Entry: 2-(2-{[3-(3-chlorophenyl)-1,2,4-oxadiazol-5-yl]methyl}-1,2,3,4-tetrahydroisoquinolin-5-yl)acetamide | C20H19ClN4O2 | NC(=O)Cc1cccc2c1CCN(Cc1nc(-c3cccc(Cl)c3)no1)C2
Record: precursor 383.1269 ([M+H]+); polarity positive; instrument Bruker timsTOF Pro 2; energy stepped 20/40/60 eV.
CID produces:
mass_to_charge = [128.0625, 129.0704, 157.0652, 158.0972, 203.1186, 383.1280]
rel_int = [6, 31, 28, 4, 100, 2]
ann = ["C10H8+", "C10H9+", "C11H9O+", "C11H12N+", "C12H15N2O+", "C20H20ClN4O2+"]
Collision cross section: 197.5
